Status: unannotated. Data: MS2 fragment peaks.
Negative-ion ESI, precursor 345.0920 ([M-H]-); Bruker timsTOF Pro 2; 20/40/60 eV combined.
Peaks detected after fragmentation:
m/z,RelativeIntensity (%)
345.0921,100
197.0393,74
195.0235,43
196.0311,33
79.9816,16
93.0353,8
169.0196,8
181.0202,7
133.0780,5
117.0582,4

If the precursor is [M-H]-, then M = 345.0920 + 1.0073 = 346.0993 Da.
Accurate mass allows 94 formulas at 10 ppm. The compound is C17H18N2O4S (+1.6 ppm, 10 rings plus double bonds).
MS2 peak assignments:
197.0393 C8H9N2O2S-, loss of C9H8O2
196.0311 C8H8N2O2S-, loss of C9H9O2
195.0235 C8H7N2O2S-, loss of C9H10O2
93.0353 C6H5O-, loss of C11H12N2O3S
79.9816 H2NO2S-, loss of C17H15NO2
Substructures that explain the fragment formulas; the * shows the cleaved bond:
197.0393 *N1CCc2ccc(S(N)(=O)=O)cc21
196.0311 *N1CCc2ccc(S(N)(=O)=O)cc21
195.0235 *N1CCc2ccc(S(N)(=O)=O)cc21
93.0353 *Oc1ccccc1
Verdict: CC(Oc1ccccc1)C(=O)N1CCc2ccc(S(N)(=O)=O)cc21 (formula C17H18N2O4S).
